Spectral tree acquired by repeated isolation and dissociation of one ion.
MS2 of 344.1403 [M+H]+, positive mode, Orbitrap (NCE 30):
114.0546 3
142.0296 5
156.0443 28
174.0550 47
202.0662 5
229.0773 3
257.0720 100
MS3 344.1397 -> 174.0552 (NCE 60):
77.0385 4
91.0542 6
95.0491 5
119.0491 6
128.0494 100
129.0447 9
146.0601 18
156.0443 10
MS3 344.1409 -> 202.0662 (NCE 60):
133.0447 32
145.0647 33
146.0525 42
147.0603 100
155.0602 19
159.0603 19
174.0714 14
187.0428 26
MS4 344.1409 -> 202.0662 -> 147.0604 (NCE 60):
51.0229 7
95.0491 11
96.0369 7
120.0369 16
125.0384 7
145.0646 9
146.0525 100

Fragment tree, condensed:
C18H19FN3O3+ -(C8H11FN2O)-> C10H8NO2+
{"formula": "C18H18FN3O3", "smiles": "Cc1ccc(NC(=O)c2ccc(F)cn2)cc1C(=O)N1CCOCC1", "name": "5-fluoro-N-[4-methyl-3-(morpholine-4-carbonyl)phenyl]pyridine-2-carboxamide"}
